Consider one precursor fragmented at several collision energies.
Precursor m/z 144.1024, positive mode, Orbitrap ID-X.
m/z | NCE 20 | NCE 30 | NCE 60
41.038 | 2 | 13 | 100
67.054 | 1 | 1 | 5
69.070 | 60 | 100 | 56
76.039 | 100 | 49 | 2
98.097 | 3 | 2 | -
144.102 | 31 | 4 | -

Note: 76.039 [C2H6NO2+] is the top peak at low CE, replaced by 41.038 [C3H5+] once the energy is high.
adduct	[M+H]+
fragments	76.039 C2H6NO2+, 69.070 C5H9+, 41.038 C3H5+
formula	C7H13NO2
smiles	O=C(O)CNC1CCCC1
name	2-(cyclopentylamino)acetic acid
